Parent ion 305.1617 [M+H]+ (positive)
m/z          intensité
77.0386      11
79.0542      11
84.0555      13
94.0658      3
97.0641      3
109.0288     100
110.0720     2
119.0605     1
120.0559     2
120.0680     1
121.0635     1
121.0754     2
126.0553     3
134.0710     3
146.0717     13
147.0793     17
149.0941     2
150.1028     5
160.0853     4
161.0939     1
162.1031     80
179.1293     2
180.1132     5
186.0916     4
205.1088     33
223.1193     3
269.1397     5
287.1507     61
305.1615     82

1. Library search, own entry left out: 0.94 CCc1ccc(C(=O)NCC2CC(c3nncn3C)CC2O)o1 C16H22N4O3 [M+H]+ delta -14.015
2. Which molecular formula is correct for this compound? C15H20N4O3
3. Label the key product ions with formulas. 287.1507 C15H19N4O2+, 205.1088 C10H13N4O+, 162.1031 C9H12N3+, 146.0717 C8H8N3+, 109.0288 C6H5O2+
4. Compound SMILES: C1(c2nncn2C)CC(O)C(CNC(=O)c2ccc(C)o2)C1
5. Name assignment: N-{[(1R,2R,4S)-2-hydroxy-4-(4-methyl-4H-1,2,4-triazol-3-yl)cyclopentyl]methyl}-5-methylfuran-2-carboxamide
6. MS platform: Bruker timsTOF Pro 2
7. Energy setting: stepped 20/40/60 eV
8. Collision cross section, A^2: 171.7
